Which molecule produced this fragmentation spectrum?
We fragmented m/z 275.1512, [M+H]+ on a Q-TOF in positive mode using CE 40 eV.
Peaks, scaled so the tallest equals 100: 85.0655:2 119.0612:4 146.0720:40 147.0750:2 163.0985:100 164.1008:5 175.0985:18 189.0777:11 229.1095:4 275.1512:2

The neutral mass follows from [M+H]+ as 275.1512 - 1.0073 = 274.1439 Da.
Tolerance 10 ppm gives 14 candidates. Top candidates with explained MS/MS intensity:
C11H19FN4O3 -0.7 ppm, 94%
C12H23N2O3P -2.6 ppm, 95%
C13H23ClN2O2 -3.2 ppm, 94%
C14H18N4O2 +3.5 ppm, 96%
The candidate C14H18N4O2 wins on explained fragment intensity; error +3.5 ppm, RDBE 8.
Fragment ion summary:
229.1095 C12H13N4O+, loss of C2H6O
189.0777 C9H9N4O+, loss of C5H10O
175.0985 C9H11N4+, loss of C5H8O2
163.0985 C8H11N4+, loss of C6H8O2
146.0720 C8H8N3+, loss of C6H11NO2
Structural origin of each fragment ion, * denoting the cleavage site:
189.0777 *C(=O)Nc1ncnc2[nH]c(C)c(C)c12
163.0985 *Nc1ncnc2[nH]c(C)c(C)c12
146.0720 *c1ncnc2[nH]c(C)c(C)c12
Identified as Cc1[nH]c2ncnc(NC(=O)C3CCCOC3)c2c1C (molecular formula C14H18N4O2).
